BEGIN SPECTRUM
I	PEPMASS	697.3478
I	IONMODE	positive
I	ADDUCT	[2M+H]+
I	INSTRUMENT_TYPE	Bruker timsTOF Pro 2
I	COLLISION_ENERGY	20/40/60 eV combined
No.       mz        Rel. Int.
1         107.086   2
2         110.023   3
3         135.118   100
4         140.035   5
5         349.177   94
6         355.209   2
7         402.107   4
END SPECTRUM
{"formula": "C18H24N2O5", "precursor_ion": "C36H49N4O10+", "rdbe": "8", "groups": "ester, amide, methoxy", "smiles": "COC(=O)c1ncoc1COCC(=O)NC12CC3CC(CC(C3)C1)C2", "name": "methyl 5-({[(adamantan-1-yl)carbamoyl]methoxy}methyl)-1,3-oxazole-4-carboxylate"}
